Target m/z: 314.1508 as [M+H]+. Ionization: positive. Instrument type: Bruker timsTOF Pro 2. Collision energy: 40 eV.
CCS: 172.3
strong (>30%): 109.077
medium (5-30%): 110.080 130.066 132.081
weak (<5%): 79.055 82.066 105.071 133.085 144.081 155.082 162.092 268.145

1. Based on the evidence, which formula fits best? C17H19N3O3
2. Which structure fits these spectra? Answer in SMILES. Cc1cc(C)n(CC(=O)N2Cc3ccccc3CC2C(=O)O)n1
